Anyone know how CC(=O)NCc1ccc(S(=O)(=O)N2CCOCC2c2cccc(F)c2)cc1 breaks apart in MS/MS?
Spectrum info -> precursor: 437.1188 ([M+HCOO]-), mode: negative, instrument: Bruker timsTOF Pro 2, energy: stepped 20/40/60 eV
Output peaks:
391.115:999[C19H20FN2O4S-] 168.012:305[C7H6NO2S-] 211.032:244 120.045:78 437.117:45 104.051:44[C7H6N-] 147.068:35 148.076:34[C9H10NO-]
